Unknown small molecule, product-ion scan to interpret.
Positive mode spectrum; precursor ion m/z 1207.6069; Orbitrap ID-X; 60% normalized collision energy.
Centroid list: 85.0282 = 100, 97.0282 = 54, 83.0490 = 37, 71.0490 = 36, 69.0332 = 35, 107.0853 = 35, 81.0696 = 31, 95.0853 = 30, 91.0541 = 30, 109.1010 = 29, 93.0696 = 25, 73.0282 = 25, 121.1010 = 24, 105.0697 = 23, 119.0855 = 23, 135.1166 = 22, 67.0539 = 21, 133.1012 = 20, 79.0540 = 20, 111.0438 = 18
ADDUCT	[M+H]+
PRECURSOR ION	C58H95O26+
FRAGMENTS	97.0282 C5H5O2+; 85.0282 C4H5O2+; 83.0490 C5H7O+; 71.0490 C4H7O+; 69.0332 C4H5O+
FORMULA	C58H94O26
CLASS	Triterpenoids
NP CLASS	Terpenoids / Triterpenoids
GROUPS	alcohol, glycoside, steroid-type tetracycle
NAME	Jujuboside A
SMILES	CC(C)=CC1CC(C)(O)C2C3CCC4C5(C)CCC(OC6OCC(O)C(OC7OC(COC8OC(CO)C(O)C(O)C8O)C(O)C(O)C7OC7OCC(O)C(O)C7O)C6OC6OC(C)C(O)C(O)C6O)C(C)(C)C5CCC4(C)C34COC2(C4)O1
